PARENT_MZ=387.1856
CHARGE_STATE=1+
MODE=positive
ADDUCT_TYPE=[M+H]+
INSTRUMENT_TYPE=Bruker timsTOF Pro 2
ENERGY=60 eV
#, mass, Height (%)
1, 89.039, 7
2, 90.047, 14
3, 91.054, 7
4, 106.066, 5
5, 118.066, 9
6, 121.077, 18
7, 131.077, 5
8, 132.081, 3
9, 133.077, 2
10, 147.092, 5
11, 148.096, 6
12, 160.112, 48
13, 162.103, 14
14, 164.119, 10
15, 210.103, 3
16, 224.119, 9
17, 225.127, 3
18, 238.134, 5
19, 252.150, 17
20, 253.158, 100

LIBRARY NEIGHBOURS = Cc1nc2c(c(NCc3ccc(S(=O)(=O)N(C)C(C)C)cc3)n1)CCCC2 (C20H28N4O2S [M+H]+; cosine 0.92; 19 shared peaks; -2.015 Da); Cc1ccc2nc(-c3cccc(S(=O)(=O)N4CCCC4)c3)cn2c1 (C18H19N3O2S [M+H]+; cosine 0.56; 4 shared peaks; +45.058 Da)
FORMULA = C20H26N4O2S
FRAGMENTS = 252.150 C16H18N3+, 224.119 C14H14N3+, 164.119 C9H14N3+, 162.103 C9H12N3+, 121.077 C7H9N2+, 118.066 C8H8N+, 91.054 C7H7+, 90.047 C7H6+
RDBE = 10
SMILES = Cc1nc2c(c(NCc3ccc(S(=O)(=O)N4CCCC4)cc3)n1)CCCC2
NAME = 2-methyl-N-{[4-(pyrrolidine-1-sulfonyl)phenyl]methyl}-5,6,7,8-tetrahydroquinazolin-4-amine
